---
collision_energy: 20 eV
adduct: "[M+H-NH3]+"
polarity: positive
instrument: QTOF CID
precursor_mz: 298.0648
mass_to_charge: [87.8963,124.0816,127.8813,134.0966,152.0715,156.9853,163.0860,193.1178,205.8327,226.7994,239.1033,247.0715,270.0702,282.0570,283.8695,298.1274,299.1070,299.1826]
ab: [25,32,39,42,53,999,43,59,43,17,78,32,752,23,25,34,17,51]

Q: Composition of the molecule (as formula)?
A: C14H16ClFN2O3
Q: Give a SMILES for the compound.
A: COCC1(C(N)=O)CCCN1C(=O)c1ccc(Cl)c(F)c1
